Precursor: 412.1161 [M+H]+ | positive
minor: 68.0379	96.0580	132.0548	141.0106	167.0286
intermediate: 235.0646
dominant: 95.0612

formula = C20H18ClN5O3
precursor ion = C20H19ClN5O3+
rdbe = 14
smiles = c1c(NCc2ccc(OCCn3ccnc3)c(Cl)c2)ccc2[nH]nc(C(=O)O)c12
name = 5-[({3-chloro-4-[2-(1H-imidazol-1-yl)ethoxy]phenyl}methyl)amino]-1H-indazole-3-carboxylic acid
instrument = Bruker timsTOF Pro 2
collision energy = 40 eV
ccs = 188.8
